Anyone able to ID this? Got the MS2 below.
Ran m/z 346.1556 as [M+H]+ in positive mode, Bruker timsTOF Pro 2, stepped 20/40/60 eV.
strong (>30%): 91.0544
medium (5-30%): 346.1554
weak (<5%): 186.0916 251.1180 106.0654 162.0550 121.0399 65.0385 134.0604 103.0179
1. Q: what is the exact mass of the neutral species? 345.1477
2. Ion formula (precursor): C21H20N3O2+
3. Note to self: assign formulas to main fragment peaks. 251.1180 C16H15N2O+, 106.0654 C7H8N+, 91.0544 C7H7+
4. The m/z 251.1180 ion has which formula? C16H15N2O+
5. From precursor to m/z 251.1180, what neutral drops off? C5H5NO
6. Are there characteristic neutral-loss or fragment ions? 91.0544 = benzyl/tropylium
7. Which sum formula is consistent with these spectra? C21H19N3O2
8. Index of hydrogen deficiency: 14
9. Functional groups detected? amide, benzene ring, pyridine
10. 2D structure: CNC(=O)c1cccc(C(=O)N(Cc2ccccc2)c2ccncc2)c1
